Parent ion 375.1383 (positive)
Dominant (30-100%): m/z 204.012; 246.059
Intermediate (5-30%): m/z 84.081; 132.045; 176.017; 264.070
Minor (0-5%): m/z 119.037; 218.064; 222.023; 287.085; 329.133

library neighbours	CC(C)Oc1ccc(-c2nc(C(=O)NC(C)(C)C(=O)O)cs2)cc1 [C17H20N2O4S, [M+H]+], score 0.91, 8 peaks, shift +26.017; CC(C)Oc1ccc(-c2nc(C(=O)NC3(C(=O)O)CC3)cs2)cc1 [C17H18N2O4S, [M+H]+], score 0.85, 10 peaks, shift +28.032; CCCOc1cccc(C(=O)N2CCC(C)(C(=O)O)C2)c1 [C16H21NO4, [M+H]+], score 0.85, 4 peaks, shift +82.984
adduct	[M+H]+
candidate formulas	C27H18O2 (+0.9 ppm), C19H22N2O4S (+2.7 ppm), C15H24ClN4O3P (+9.5 ppm); 113 CHNOPSFCl formulas within 10 ppm
formula	C19H22N2O4S
name	1-{2-[4-(propan-2-yloxy)phenyl]-1,3-thiazole-4-carbonyl}piperidine-2-carboxylic acid
smiles	CC(C)Oc1ccc(-c2nc(C(=O)N3CCCCC3C(=O)O)cs2)cc1
instrument	Bruker timsTOF Pro 2
collision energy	40 eV
ccs	195.1
